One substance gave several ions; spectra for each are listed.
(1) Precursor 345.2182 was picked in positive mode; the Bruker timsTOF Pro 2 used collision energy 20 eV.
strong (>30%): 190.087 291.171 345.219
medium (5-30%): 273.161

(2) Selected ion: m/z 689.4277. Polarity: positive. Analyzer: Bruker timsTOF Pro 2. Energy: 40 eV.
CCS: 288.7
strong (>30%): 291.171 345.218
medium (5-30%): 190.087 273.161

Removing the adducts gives 344.2109 from 345.2182 as [M+H]+, 344.2102 from 689.4277 as [2M+H]+.
Formula: C20H28N2O3
Fragments: from the [2M+H]+ precursor, 345.218 C20H29N2O3+, 291.171 C16H23N2O3+, 273.161 C16H21N2O2+, 190.087 C11H12NO2+
Smiles: C1(COC2CCN(C(=O)c3ccc(C(=O)NC(C)C)cc3)CC2)CC1
Name: 4-[4-(cyclopropylmethoxy)piperidine-1-carbonyl]-N-(propan-2-yl)benzamide
